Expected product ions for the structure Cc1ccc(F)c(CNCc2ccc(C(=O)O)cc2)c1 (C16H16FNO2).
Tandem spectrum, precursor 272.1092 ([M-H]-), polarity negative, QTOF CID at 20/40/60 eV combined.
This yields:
#MZ | height | Ion
89.040 | 9 | C7H5-
89.043 | 3 | 
109.047 | 38 | C7H6F-
123.062 | 55 | C8H8F-
228.120 | 91 | C15H15FN-
229.113 | 3 | 
272.108 | 100 | C16H15FNO2-
CCS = 168.6
